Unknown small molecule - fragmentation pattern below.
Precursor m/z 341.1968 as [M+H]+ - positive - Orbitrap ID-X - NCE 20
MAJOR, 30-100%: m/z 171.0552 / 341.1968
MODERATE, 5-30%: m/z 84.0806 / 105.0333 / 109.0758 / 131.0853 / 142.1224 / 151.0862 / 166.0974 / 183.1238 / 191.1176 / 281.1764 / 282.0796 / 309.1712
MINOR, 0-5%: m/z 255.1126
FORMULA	C19H24N4O2
SMILES	Cc1c(CCC(=O)N2CCN(C(=O)c3ccccc3)CC2)cnn1C
